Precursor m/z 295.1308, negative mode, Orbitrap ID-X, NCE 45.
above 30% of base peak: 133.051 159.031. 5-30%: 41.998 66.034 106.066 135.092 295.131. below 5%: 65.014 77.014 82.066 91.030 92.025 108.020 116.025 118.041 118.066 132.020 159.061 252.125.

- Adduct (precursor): [M-H]-
- Which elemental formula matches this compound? C15H16N6O
- rdbe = 11
- Can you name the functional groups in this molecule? amide; pyridine; pyrazole
- Give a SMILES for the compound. Cn1nc2c(c1C(=O)Nc1ccc3ncnn3c1)CCCC2
